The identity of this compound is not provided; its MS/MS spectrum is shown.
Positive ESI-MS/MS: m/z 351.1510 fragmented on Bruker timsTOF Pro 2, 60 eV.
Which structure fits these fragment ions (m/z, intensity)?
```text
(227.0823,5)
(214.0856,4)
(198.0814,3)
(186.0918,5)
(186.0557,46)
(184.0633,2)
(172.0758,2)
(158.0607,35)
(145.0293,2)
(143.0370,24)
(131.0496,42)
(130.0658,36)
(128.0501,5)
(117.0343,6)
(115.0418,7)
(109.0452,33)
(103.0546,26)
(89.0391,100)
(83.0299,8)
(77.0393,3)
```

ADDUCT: [M+H]+
NEUTRAL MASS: 350.1431
PRECURSOR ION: C21H20FN2O2+
FRAGMENTS: 186.0557 C11H8NO2+; 143.0370 C9H5NO+; 115.0418 C8H5N+; 109.0452 C7H6F+; 89.0391 C7H5+
DIAGNOSTIC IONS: 109.0452 = fluorobenzyl
FORMULA: C21H19FN2O2
RDBE: 13
GROUPS: amide; benzene ring; pyridine; aryl fluoride
SMILES: Cn1cc(C(=O)N(Cc2cccc(F)c2)C2CC2)c2ccccc2c1=O
